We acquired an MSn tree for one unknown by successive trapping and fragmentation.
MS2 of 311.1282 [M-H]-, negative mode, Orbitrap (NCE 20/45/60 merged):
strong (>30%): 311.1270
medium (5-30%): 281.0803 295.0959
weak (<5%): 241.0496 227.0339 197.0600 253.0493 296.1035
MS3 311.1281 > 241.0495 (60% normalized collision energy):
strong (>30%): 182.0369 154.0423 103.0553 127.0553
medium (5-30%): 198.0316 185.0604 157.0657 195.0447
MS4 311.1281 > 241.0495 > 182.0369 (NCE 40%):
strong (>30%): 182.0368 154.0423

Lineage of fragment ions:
C19H19O4- -(C5H10)-> C14H9O4- -(C2H3O2)-> C12H6O2-
{"formula": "C19H20O4", "class": "Phenylpropanoids and polyketides > Coumarins and derivatives > Pyranocoumarins", "name": "nor-Dentatin", "smiles": "c1cc(=O)oc2c(C(C)(C)C=C)c3c(c(O)c12)C=CC(C)(C)O3", "reported_from": "Clausena excavata, Citrus trifoliata, among others"}
